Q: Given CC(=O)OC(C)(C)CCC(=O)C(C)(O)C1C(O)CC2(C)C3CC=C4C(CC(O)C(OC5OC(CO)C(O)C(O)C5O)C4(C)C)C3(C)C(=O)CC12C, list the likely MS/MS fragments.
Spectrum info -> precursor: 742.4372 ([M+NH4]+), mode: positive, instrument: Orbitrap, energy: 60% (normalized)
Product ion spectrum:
质荷比;相对强度 (%);归属
95.0853;100;C7H11+
113.0960;94;C7H13O+
149.0962;48;C10H13O+
69.0696;45;C5H9+
107.0851;42;C8H11+
159.1169;37;C12H15+
133.1012;35;C10H13+
119.0855;34;C9H11+
